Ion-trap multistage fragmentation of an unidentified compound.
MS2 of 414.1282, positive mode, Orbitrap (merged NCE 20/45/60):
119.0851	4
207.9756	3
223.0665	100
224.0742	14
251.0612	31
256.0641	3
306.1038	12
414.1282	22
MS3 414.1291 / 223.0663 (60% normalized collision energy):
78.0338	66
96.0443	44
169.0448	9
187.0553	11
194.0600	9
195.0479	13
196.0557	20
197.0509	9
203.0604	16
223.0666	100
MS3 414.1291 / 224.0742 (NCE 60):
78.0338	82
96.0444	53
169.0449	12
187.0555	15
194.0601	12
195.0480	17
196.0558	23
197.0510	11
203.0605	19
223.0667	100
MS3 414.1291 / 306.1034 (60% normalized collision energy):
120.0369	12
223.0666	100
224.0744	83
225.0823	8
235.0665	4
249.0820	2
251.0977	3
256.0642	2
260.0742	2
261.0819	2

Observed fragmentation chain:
C21H21FN3O3S+, minus C7H13NO3S gives C14H8FN2+
C21H21FN3O3S+, minus C3H8O2S gives C18H13FN3O+
adduct	[M+H]+
formula	C21H20FN3O3S
smiles	COC(=O)C(CCSC)NC(=O)c1cc(-c2ccccn2)nc2cc(F)ccc12
